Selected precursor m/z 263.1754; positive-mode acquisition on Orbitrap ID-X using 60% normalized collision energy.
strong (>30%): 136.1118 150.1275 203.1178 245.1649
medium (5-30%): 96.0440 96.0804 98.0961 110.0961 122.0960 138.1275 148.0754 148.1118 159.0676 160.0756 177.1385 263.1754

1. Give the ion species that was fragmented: [M+H]+
2. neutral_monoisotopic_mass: 262.1681
3. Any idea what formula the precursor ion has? C15H23N2O2+
4. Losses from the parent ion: H2O (water) to 245.1649
5. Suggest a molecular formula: C15H22N2O2
6. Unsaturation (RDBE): 6
7. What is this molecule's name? Oxysophocarpine
8. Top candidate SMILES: O=C1C=CCC2C3CCC[N+]4([O-])CCCC(CN12)C34
9. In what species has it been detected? Sophora flavescens, Sophora tonkinensis, Sophora davidii, Sophora alopecuroides and others
